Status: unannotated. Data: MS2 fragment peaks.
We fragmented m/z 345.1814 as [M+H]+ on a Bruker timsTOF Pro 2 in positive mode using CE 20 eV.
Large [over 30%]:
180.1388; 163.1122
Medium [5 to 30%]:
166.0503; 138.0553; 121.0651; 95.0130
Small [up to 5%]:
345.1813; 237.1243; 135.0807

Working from [M+H]+: M = 345.1814 - 1.0073 = 344.1741 Da.
With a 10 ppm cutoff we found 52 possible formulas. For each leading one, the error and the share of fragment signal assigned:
C12H24N8O2S -0.5 ppm, 92%
C19H24N2O4 +1.5 ppm, 100%
C16H25FN2O5 -1.8 ppm, 100%
C13H25N6O3P +4.5 ppm, 100%
C12H21FN8O3 +6.0 ppm, 100%
Result: C19H24N2O4 (+1.5 ppm, RDBE 9). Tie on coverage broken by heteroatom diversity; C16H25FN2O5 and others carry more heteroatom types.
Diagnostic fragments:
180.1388 C11H18NO+, loss of C8H7NO3
166.0503 C8H8NO3+, loss of C11H17NO
163.1122 C11H15O+, loss of C8H10N2O3
138.0553 C7H8NO2+, loss of C12H17NO2
95.0130 C5H3O2+, loss of C14H22N2O2
For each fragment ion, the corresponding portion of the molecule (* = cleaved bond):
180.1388 *NCC(C)(C)c1ccccc1OC
166.0503 *C(=O)C(C)NC(=O)c1ccoc1
163.1122 *CC(C)(C)c1ccccc1OC
138.0553 *C(C)NC(=O)c1ccoc1
This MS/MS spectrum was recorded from O=C(NCC(C)(C)c1ccccc1OC)C(C)NC(=O)c1ccoc1, which has the formula C19H24N2O4.
